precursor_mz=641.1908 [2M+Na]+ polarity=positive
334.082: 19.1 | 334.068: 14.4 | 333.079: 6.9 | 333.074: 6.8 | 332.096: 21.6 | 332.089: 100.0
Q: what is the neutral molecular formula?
C13H16ClN5O2
double_bond_equivalents:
8
Which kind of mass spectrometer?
Bruker timsTOF Pro 2
Collision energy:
20 eV
CCS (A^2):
262.9
